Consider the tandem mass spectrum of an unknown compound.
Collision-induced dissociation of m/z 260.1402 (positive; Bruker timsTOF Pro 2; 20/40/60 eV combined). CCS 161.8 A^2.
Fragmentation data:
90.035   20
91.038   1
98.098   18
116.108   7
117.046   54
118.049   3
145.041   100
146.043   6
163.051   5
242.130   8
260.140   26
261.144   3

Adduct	[M+H]+
Precursor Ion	C14H18N3O2+
Formula	C14H17N3O2
Rdbe	8
Groups	amide, alcohol, pyridine, pyrrolidine
Smiles	CC1CCN(C(=O)c2cc3cccnc3[nH]2)C1CO
